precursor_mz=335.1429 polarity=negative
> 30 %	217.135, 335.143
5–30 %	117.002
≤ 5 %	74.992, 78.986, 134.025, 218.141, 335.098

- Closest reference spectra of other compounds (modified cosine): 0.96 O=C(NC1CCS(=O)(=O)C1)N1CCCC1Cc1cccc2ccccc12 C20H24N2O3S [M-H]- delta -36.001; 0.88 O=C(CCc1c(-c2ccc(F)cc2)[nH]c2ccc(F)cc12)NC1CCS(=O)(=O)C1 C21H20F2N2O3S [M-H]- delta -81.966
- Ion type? [M-H]-
- Neutral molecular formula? C17H24N2O3S
- What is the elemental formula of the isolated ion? C17H23N2O3S-
- Sum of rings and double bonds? 7
- Functional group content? sulfone; urea; benzene ring; piperidine
- What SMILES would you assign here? O=C(NC1CCS(=O)(=O)C1)N1CCCCC1Cc1ccccc1
- Which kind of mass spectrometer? Bruker timsTOF Pro 2
- CE: 20 eV
- CCS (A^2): 184.2
